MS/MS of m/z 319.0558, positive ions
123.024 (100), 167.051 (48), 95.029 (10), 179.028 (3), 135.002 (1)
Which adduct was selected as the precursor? [M+H]+. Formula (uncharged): C15H11FN2O3S. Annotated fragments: 167.051 C9H8FO2+, 123.024 C7H4FO+, 95.029 C6H4F+. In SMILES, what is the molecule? O=C(OCCn1cnc2ccsc2c1=O)c1ccc(F)cc1. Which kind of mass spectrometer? Bruker timsTOF Pro 2. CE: 40 eV.
